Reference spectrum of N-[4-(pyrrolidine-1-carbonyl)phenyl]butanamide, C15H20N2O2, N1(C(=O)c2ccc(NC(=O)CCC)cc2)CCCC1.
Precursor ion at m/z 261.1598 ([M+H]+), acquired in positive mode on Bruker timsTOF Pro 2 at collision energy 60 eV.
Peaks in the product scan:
m/z:
65.039,92.050,93.034,120.045,121.029
I(rel):
22,100,2,77,3
